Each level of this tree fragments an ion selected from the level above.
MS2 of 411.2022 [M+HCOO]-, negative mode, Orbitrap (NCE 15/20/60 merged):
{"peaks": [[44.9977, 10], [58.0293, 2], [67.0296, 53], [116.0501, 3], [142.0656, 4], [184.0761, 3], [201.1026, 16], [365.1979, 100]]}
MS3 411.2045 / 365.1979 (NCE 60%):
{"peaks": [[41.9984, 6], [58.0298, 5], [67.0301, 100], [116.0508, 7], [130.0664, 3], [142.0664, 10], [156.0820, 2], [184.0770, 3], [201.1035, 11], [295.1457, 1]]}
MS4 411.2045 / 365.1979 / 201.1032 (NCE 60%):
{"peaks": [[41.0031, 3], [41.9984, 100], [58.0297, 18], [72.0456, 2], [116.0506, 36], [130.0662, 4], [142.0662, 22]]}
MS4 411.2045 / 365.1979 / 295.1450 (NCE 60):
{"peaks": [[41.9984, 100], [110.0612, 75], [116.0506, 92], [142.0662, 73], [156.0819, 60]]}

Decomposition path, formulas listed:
C22H27N4O4-, minus CH2O2 gives C21H25N4O2-, minus C9H12N2O gives C12H13N2O-
FORMULA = C21H26N4O2
SMILES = O=C(CCCc1c[nH]c2ccccc12)NC1CC(Cn2ccnc2)CC1O
